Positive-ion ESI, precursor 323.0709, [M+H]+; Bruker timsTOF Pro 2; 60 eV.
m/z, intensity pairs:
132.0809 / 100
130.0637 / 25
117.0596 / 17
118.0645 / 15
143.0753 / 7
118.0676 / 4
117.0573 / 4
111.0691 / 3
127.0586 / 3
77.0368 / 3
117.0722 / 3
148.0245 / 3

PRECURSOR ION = C14H15N2O5S+
FRAGMENTS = 132.0809 C9H10N+, 118.0645 C8H8N+, 117.0573 C8H7N+
FORMULA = C14H14N2O5S
RDBE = 9
GROUPS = carboxylic acid; aniline nitrogen; sulfonamide; benzene ring
SMILES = O=C(O)C1CCN(S(=O)(=O)Cc2ccon2)c2ccccc21
